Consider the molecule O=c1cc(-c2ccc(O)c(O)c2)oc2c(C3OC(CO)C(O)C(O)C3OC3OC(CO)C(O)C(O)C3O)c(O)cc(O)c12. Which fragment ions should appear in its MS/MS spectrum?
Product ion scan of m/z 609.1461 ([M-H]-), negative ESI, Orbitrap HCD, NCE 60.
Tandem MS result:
```
309.0405 = 100
327.0511 = 50
297.0404 = 16
299.0561 = 15
298.0484 = 9
357.0616 = 9
285.0405 = 7
59.0134 = 6
```
